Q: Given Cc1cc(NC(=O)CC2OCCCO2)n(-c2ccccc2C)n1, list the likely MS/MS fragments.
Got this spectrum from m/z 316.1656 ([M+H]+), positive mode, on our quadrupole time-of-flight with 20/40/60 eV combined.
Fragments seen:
peaks = [(91.0546, 0.03, "C7H7+"), (118.0657, 0.02), (130.0621, 0.04), (131.0697, 0.03, "C6H11O3+"), (132.0698, 0.03), (145.0768, 0.06), (146.0719, 0.03, "C8H8N3+"), (147.0922, 0.06), (158.0480, 0.03), (171.0891, 0.03), (173.0715, 0.04), (174.0678, 0.04, "C9H8N3O+"), (188.1187, 0.04, "C11H14N3+"), (199.0747, 0.03), (214.0983, 1.00, "C12H12N3O+"), (316.1662, 0.23, "C17H22N3O3+")]
Ion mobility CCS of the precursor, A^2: 169.9
